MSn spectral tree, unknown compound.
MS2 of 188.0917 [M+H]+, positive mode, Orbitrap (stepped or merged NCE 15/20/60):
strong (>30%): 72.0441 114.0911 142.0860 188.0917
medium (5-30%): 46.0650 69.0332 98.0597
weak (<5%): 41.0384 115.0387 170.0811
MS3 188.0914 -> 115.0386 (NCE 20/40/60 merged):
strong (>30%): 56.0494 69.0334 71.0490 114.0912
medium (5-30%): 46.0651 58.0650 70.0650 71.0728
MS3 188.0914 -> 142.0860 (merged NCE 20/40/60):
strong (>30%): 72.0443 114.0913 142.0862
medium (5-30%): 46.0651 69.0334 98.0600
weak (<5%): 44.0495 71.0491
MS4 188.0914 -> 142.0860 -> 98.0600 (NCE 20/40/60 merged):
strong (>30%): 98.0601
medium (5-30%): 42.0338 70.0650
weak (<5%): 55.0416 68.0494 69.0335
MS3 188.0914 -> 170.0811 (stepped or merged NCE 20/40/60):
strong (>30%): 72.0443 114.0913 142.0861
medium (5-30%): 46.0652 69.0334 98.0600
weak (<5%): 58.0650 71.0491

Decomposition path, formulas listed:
C8H14NO4+ -(C3H7NO)-> C5H7O3+
C8H14NO4+ -(CH2O2)-> C7H12NO2+ -(C2H4O)-> C5H8NO+
C8H14NO4+ -(H2O)-> C8H12NO3+
1. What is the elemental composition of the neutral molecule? C8H13NO4
2. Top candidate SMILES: CN(C)C(=O)C1CCC(C(=O)O)O1
